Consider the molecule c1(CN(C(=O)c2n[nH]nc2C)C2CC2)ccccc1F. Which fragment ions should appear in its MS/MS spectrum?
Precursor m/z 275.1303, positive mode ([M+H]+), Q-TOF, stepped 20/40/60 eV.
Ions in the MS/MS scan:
83.030 [119] 109.046 [999] 110.036 [29] 138.080 [54] 149.077 [33] 166.103 [61] 275.130 [24]
